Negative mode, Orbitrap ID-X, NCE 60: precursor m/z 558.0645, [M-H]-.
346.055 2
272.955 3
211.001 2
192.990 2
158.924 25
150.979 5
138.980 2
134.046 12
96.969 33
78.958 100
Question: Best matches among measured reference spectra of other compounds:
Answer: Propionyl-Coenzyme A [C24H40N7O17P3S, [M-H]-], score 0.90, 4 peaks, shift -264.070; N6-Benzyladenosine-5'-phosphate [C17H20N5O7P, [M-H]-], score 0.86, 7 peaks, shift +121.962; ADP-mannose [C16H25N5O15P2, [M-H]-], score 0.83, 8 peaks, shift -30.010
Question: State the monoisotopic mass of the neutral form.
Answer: 559.0717
Question: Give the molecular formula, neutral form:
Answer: C15H23N5O14P2
Question: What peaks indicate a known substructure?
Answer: 96.969 = dihydrogen phosphate, 78.958 = metaphosphate
Question: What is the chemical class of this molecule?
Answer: Nucleosides, nucleotides, and analogues > Purine nucleotides > Purine ribonucleotides
Question: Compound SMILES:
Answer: Nc1ncnc2c1ncn2C1OC(COP(=O)(O)OP(=O)(O)OCC(O)C(O)C(O)C=O)C(O)C1O
Question: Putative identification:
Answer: Adenosine 5'-diphosphoribose
